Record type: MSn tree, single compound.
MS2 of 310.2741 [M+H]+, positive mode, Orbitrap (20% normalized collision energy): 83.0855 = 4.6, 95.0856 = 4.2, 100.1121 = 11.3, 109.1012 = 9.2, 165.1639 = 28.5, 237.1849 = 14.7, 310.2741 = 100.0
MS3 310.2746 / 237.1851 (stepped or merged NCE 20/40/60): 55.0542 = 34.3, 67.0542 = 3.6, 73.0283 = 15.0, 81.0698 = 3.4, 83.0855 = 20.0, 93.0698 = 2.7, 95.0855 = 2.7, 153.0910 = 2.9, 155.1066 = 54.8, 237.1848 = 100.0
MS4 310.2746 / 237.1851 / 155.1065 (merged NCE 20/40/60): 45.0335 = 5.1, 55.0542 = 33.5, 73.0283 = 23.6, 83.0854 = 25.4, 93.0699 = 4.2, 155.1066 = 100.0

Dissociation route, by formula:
C19H36NO2+, minus C4H11N gives C15H25O2+, minus C6H10 gives C9H15O2+
Q: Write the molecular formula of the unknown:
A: C19H35NO2
Q: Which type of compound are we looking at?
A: Carboxylic acids and derivatives / Carboxylic acid derivatives
Q: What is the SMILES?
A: CCN(CC)CCOC(=O)C1(C2CCCCC2)CCCCC1
Q: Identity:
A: dicyclomine
